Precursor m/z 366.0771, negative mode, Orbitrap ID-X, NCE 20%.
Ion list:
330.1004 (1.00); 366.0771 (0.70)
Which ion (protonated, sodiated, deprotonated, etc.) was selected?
[M+Cl]-
Which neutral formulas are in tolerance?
C9H15FN9O2P (+2.0 ppm), C17H18ClN3O2 (-3.2 ppm), C10H17N7O4S (+4.3 ppm), C12H15F2N5O4 (-4.6 ppm); 31 CHNOPSFCl formulas within 5 ppm
Composition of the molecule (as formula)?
C17H18ClN3O2
Which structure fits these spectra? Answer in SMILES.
Cc1ccc(C(=O)NCCNC(=O)Cc2ccc(Cl)cc2)cn1
Assigned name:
N-(2-{[(4-chlorophenyl)acetyl]amino}ethyl)-6-methylnicotinamide
